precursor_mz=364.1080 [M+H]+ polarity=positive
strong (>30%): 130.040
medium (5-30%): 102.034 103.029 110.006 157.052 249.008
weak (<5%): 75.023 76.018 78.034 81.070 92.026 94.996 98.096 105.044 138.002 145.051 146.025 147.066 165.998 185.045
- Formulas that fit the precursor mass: C15H23ClNO5P (+1.3 ppm), C15H17N5O4S (+1.6 ppm), C21H18NO3P (-4.7 ppm); 106 CHNOPSFCl formulas within 10 ppm
- Assigned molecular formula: C15H17N5O4S
- Elemental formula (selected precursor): C15H18N5O4S+
- What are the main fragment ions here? 249.008 C9H5N4O3S+, 157.052 C8H5N4+, 110.006 C5H4NS+
- Resolved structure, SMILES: O=C(NC1CCCCC1O)c1ccc2c(c1)S(=O)(=O)Nc1ncnn1-2
- Which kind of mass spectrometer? Bruker timsTOF Pro 2
- Which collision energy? 60 eV
- CCS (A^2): 188.3
